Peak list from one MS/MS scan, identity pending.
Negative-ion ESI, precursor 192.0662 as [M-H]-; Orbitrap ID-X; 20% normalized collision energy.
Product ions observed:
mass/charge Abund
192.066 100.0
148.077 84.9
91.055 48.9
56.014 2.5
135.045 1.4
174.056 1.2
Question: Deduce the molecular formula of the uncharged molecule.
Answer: C10H11NO3
Question: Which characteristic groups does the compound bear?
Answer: carboxylic acid; amide; benzene ring
Question: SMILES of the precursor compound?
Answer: Cc1ccccc1C(=O)NCC(=O)O
Question: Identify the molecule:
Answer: 2-Methylhippuric acid
